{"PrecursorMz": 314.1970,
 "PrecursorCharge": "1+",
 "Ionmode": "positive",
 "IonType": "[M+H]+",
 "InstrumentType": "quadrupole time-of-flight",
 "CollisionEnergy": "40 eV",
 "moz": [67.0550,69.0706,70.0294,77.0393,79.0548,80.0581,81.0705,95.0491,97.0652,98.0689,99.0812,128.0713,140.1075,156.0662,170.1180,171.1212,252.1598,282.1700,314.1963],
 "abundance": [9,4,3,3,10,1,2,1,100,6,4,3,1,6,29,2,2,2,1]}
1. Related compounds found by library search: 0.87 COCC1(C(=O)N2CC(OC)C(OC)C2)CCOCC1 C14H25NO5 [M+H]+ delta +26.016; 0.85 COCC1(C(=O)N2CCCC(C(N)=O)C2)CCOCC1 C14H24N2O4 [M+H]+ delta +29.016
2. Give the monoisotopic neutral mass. 313.1889
3. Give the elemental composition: C16H27NO5
4. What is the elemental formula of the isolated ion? C16H28NO5+
5. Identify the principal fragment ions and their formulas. 170.1180 C9H16NO2+; 97.0652 C6H9O+; 79.0548 C6H7+
6. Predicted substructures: amide, methoxy, morpholine
7. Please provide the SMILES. C1COCCC12CN(C(=O)C1(COC)CCOCC1)CCO2
